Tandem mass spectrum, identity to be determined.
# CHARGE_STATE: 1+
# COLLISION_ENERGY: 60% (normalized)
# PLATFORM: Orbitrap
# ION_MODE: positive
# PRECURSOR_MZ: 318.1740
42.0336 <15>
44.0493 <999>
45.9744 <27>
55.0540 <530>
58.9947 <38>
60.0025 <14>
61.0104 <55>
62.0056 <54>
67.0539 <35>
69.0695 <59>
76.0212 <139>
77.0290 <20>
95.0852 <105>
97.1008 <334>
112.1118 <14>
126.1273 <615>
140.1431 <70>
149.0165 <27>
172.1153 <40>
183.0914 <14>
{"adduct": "[M+H]+", "neutral_mass": "317.1674", "formula": "C16H23N5S", "rdbe": "8", "groups": "secondary amine; thioether; benzene ring", "smiles": "c1ccc(-n2nnnc2SCCNCC2CCCCC2)cc1"}
